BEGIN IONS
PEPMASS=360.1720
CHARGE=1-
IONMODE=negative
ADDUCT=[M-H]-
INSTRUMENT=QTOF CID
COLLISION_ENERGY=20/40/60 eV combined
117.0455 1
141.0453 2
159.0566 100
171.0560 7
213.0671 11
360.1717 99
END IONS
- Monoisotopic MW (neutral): 361.1790
- Elemental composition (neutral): C22H23N3O2
- Rings/DBs: 13
- SMILES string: Cc1cccc2c1CCN(C(=O)CCCc1nc3ccccc3c(=O)[nH]1)C2
